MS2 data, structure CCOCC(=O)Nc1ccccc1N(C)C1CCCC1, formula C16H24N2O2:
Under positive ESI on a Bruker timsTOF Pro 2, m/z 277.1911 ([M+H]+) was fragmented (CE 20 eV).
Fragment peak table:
| m/z | rel. int. | ion |
|---|---|---|
| 135.092 | 30 | C8H11N2+ |
| 145.076 | 12 | C9H9N2+ |
| 163.087 | 6 | C9H11N2O+ |
| 191.119 | 3 | C11H15N2O+ |
| 209.129 | 100 | C11H17N2O2+ |
| 277.192 | 51 | C16H25N2O2+ |
Ion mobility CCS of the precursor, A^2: 166.2
